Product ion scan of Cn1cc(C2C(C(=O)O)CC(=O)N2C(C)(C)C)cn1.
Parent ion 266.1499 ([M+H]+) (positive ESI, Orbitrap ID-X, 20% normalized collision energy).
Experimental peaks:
83.060/0.06 [C4H7N2+]; 121.076/0.13 [C7H9N2+]; 149.071/0.05 [C8H9N2O+]; 164.082/0.23 [C8H10N3O+]; 165.066/0.21 [C8H9N2O2+]; 166.098/0.52 [C8H12N3O+]; 192.077/0.84 [C9H10N3O2+]; 193.061/0.17 [C9H9N2O3+]; 210.088/1.00 [C9H12N3O3+]; 266.150/0.17 [C13H20N3O3+]
